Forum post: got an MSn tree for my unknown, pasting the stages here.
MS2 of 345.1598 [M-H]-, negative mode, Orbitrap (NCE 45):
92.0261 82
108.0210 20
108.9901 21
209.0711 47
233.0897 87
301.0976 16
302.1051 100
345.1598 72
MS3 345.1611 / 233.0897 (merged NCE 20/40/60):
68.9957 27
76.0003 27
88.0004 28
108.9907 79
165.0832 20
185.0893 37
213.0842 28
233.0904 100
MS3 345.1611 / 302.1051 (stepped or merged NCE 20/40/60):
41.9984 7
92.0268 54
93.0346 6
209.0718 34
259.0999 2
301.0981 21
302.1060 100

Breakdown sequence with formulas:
C22H21N2O2-, minus C3H7 gives C19H14N2O2-
Q: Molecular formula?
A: C22H22N2O2
Q: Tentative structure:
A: C(=O)(Nc1ccc(Cc2ccncc2)cc1)c1cccc(OCCC)c1
